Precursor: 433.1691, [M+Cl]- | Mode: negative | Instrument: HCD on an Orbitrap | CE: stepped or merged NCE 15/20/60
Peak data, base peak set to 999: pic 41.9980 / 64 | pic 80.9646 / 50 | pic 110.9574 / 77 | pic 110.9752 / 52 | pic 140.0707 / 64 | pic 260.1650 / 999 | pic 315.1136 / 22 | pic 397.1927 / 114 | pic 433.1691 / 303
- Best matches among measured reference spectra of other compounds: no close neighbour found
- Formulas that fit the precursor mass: C23H27FN2O3 (-2.2 ppm), C15H29ClF2N6O2 (-2.9 ppm), C21H26F4N2O (+3.9 ppm); 43 CHNOPSFCl formulas within 5 ppm
- Identify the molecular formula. C23H27FN2O3
- Can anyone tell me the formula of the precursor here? C23H27ClFN2O3-
- What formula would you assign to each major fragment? 397.1927 C23H26FN2O3-, 260.1650 C16H22NO2-, 41.9980 CNO-
- Substructures: amide, carbamate, benzene ring, aryl fluoride
- What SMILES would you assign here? CCC(C(=O)NC1CCCC(OC(=O)Nc2ccc(F)cc2)C1)c1ccccc1
